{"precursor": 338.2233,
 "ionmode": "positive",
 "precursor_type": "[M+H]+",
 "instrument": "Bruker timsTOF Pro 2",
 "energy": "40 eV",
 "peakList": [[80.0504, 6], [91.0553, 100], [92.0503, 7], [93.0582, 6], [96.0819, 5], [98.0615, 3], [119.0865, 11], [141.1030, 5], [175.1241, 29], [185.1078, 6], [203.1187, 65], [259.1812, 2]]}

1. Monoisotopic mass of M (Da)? 337.2154
2. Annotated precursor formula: C21H28N3O+
3. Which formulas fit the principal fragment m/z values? 203.1187 C12H15N2O+; 175.1241 C11H15N2+; 119.0865 C9H11+; 92.0503 C6H6N+; 91.0553 C7H7+
4. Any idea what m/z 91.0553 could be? C7H7+
5. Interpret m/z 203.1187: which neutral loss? C9H13N
6. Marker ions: 91.0553 = benzyl/tropylium
7. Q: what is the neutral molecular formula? C21H27N3O
8. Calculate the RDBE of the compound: 10
9. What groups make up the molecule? amide; tertiary amine; benzene ring; pyridine; piperidine
10. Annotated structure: CCC(NC(=O)C1CCN(Cc2ccncc2)CC1)c1ccccc1
